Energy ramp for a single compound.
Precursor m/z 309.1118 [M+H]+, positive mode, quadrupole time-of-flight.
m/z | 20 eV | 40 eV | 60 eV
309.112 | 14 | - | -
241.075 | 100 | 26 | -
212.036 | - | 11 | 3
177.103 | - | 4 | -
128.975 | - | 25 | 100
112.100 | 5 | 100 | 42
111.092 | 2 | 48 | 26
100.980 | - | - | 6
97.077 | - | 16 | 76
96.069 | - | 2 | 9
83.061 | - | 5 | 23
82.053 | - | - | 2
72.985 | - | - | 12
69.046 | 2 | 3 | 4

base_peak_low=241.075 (C11H14ClN2O2+); base_peak_high=128.975 (C5H2ClO2+)
{"fragments": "241.075 C11H14ClN2O2+, 212.036 C9H9ClN2O2+, 128.975 C5H2ClO2+, 112.100 C6H12N2+, 111.092 C6H11N2+, 97.077 C5H9N2+, 83.061 C4H7N2+, 72.985 C3H2Cl+", "formula": "C14H17ClN4O2", "smiles": "CCN1CCN(C(=O)c2ccc(Cl)o2)CC1c1ncc[nH]1"}
